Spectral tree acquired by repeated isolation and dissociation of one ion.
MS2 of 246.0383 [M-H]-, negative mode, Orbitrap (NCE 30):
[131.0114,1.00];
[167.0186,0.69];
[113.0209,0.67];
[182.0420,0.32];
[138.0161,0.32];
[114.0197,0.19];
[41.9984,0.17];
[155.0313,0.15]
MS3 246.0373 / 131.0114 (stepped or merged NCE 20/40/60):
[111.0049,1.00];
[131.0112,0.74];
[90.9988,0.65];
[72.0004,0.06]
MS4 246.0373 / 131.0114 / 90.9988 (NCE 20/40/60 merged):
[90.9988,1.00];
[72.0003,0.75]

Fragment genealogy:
C10H7F3NO3-, minus C4H5NO3 gives C6H2F3-, minus F2H2 gives C6F-
Q: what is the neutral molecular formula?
C10H8F3NO3
Structure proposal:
N(C(=O)c1ccc(F)c(F)c1F)C(C)C(=O)O
